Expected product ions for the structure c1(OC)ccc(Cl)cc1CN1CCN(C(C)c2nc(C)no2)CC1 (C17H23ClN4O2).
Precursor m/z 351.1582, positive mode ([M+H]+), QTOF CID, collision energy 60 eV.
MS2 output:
high: 125.0157
mid: 155.0261	127.0316	99.0000	91.0546	89.0391
